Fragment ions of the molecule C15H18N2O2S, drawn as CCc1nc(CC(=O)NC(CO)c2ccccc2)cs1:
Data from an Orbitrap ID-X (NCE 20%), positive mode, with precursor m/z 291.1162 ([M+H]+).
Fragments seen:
Big peaks, 30-100%	121.0648 [C8H9O+] 126.0372 [C6H8NS+] 153.0481 [C7H9N2S+] 171.0588 [C7H11N2OS+] 273.1060 [C15H17N2OS+]
Mid-size peaks, 5-30%	120.0808 [C8H10N+] 154.0321 [C7H8NOS+] 172.0429
Small peaks, 0-5%	79.0542 [C6H7+] 103.0543 [C8H7+] 274.0900 [C15H16NO2S+] 291.1167 [C15H19N2O2S+]
